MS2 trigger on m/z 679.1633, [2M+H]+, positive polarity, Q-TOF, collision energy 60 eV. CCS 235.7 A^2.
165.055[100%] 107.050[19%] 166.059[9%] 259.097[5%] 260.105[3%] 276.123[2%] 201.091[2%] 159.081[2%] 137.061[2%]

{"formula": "C15H17NO6S", "fragments": "165.055 C9H9O3+, 107.050 C7H7O+", "smiles": "Cc1cc(S(=O)(=O)NCc2cccc(OCC(=O)O)c2)c(C)o1", "name": "2-{3-[(2,5-dimethylfuran-3-sulfonamido)methyl]phenoxy}acetic acid"}
